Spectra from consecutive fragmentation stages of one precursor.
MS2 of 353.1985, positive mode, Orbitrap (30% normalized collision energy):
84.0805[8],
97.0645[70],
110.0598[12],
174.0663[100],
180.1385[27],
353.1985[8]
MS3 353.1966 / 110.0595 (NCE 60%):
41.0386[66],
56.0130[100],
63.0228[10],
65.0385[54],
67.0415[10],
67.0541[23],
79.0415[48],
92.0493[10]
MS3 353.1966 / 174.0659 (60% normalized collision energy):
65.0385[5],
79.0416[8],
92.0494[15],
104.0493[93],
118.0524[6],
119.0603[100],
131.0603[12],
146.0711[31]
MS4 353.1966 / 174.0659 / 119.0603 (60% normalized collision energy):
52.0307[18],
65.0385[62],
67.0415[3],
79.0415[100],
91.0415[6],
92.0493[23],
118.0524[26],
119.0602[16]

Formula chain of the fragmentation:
C20H25N4O2+, minus C14H17N3O gives C6H8NO+
C20H25N4O2+, minus C11H17NO gives C9H8N3O+, minus C2HNO gives C7H7N2+
Question: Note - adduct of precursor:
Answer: [M+H]+
Question: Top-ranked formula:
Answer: C20H24N4O2
Question: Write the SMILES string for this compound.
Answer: CC1(C)CC1C(=O)N1CCC(Oc2ncc(-c3ccncc3)cn2)CC1
Question: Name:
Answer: 2-{[1-(2,2-dimethylcyclopropanecarbonyl)piperidin-4-yl]oxy}-5-(pyridin-4-yl)pyrimidine
